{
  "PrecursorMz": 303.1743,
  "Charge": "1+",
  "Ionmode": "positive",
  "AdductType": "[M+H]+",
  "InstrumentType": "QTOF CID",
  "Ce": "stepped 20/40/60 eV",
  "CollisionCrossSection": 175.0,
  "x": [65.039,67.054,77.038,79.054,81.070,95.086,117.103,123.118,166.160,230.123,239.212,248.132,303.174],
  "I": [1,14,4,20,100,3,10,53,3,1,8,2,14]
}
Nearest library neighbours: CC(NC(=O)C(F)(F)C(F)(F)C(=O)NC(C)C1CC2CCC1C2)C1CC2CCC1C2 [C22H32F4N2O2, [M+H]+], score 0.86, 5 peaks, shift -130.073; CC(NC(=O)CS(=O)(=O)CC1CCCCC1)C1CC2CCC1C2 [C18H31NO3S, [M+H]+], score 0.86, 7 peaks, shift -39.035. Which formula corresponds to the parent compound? C14H26N2O3S. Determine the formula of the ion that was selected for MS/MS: C14H27N2O3S+. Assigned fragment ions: 123.118 C9H15+; 117.103 C5H13N2O+; 81.070 C6H9+; 79.054 C6H7+; 67.054 C5H7+. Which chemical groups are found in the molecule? amide, sulfonamide. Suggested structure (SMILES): CCNC(=O)C(C)NS(=O)(=O)CC12CCC(CC1)CC2.
